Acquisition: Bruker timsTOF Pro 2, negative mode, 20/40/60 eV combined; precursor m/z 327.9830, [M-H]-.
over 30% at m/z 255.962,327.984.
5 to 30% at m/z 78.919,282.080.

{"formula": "C12H12BrNO5", "groups": "carboxylic acid, amide, benzene ring, aryl bromide", "smiles": "O=C(O)CCNC(=O)c1cc(Br)c2c(c1)OCCO2"}
